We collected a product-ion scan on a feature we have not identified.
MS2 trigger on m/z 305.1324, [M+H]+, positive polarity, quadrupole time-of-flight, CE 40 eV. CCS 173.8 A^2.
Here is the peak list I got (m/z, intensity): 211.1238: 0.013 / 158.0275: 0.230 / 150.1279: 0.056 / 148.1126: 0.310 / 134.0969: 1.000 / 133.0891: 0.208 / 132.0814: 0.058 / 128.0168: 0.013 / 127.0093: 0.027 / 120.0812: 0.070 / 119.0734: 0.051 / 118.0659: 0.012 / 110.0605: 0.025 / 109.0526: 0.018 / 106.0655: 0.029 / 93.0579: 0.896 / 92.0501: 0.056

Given [M+H]+, one obtains M = 305.1324 - 1.0073 = 304.1251 Da.
With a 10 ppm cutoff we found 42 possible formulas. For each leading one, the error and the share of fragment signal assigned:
C14H14F2N6 +1.1 ppm, 100%
C16H20N2O2S +1.9 ppm, 100%
C11H15F3N6O -2.7 ppm, 100%
C11H21ClN6S +4.7 ppm, 100%
Coverage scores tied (C16H20N2O2S, C14H14F2N6); formula set to C16H20N2O2S (+1.9 ppm, RDBE 8).
Main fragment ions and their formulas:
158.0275 C6H8NO2S+, loss of C10H13N
150.1279 C10H16N+, loss of C6H5NO2S
148.1126 C10H14N+, loss of C6H7NO2S
134.0969 C9H12N+, loss of C7H9NO2S
133.0891 C9H11N+, loss of C7H10NO2S
132.0814 C9H10N+, loss of C7H11NO2S
93.0579 C6H7N+, loss of C10H14NO2S
92.0501 C6H6N+, loss of C10H15NO2S
Structure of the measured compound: N,4-dimethyl-N-[4-(propan-2-yl)phenyl]pyridine-3-sulfonamide, C16H20N2O2S, Cc1ccncc1S(=O)(=O)N(C)c1ccc(C(C)C)cc1.
